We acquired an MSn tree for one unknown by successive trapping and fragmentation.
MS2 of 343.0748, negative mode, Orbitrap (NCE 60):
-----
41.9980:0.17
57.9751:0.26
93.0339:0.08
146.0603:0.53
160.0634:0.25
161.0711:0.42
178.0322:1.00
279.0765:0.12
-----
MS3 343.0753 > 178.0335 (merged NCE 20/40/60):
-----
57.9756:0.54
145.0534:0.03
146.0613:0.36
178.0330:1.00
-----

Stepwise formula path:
C17H15N2O4S- -(C8H7NO3)-> C9H8NOS-
Question: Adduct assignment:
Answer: [M-H]-
Question: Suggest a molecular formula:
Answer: C17H16N2O4S
Question: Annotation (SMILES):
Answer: Cc1cc(C)c(O)c(NC(=S)NC(=O)c2ccc3c(c2)OCO3)c1
